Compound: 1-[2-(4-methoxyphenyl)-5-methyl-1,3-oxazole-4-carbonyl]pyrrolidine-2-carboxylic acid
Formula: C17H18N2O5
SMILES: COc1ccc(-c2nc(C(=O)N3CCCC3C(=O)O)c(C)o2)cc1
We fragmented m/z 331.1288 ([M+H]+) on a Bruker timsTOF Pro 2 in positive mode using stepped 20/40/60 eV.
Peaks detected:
70.065 56 C4H8N+
77.039 21 C6H5+
119.050 333
146.061 999 C9H8NO+
174.056 210 C10H8NO2+
188.071 323 C11H10NO2+
216.066 858 C12H10NO3+
234.077 111
285.124 292 C16H17N2O3+
331.130 280 C17H19N2O5+
CCS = 176.8
